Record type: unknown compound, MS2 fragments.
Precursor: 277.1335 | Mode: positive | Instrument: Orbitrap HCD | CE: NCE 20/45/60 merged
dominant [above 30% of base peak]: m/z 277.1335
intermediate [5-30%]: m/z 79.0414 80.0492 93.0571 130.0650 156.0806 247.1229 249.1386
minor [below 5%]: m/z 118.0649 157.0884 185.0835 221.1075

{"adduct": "[M+H]+", "formula": "C18H16N2O", "smiles": "c1cnccc1C=C1CCCC(=Cc2ccncc2)C1=O", "name": "SC66"}
